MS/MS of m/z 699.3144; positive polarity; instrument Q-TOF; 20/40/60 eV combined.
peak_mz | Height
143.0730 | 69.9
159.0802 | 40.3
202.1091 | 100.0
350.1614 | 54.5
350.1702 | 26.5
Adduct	[2M+H]+
Formula	C19H19N5O2
Smiles	CC(Oc1ccccc1)C(=O)Nc1ccccc1-c1nnnn1C1CC1
